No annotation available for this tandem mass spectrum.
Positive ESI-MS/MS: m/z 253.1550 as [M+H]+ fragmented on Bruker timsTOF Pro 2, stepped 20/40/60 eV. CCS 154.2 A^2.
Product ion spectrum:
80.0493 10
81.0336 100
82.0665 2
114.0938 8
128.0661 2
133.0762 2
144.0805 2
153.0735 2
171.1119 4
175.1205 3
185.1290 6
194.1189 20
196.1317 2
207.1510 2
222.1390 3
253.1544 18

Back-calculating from [M+H]+, 253.1550 - 1.0073 yields a neutral mass of 252.1477 Da.
The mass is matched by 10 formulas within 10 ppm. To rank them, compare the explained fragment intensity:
C13H20N2O3 +1.3 ppm, 92%
C11H17FN6 -8.5 ppm, 69%
C7H21N6O2P +5.4 ppm, 26%
C10H21FN2O4 -3.2 ppm, 17%
C8H21ClN6O +4.7 ppm, 14%
Peak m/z 194.1189 is consistent with C11H16NO2+, a subformula of C13H20N2O3 but not of C11H17FN6.
Most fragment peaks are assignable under C13H20N2O3, so it is kept (+1.3 ppm, RDBE 5).
Which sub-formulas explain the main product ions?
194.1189 C11H16NO2+, loss of C2H5NO
185.1290 C9H17N2O2+, loss of C4H4O
171.1119 C8H15N2O2+, loss of C5H6O
81.0336 C5H5O+, loss of C8H16N2O2
80.0493 C5H6N+, loss of C8H15NO3
Each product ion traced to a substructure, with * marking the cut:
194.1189 *C1(COC)CCCN1Cc1ccco1
185.1290 *CN1CCCC1(COC)C(=O)NC
171.1119 *N1CCCC1(COC)C(=O)NC
81.0336 *Cc1ccco1
Record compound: 1-[(furan-2-yl)methyl]-2-(methoxymethyl)-N-methylpyrrolidine-2-carboxamide [C13H20N2O3] CNC(=O)C1(COC)CCCN1Cc1ccco1
